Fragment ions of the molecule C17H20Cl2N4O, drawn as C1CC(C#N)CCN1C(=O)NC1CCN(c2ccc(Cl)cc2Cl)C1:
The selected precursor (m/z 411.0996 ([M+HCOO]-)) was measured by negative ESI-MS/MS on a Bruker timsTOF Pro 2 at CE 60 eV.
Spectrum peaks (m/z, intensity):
- >30%: 107.0609 159.9723
- 5-30%: 109.0771 138.0127 185.9877
- <5%: 173.9884
Ion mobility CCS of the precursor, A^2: 196.6
